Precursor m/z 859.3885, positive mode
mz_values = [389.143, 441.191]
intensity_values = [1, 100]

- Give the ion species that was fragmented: [2M+Na]+
- What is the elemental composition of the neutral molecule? C24H26N4O3
- How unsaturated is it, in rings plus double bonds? 14
- Instrument: Bruker timsTOF Pro 2
- Which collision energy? stepped 20/40/60 eV
- Collision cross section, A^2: 286.4
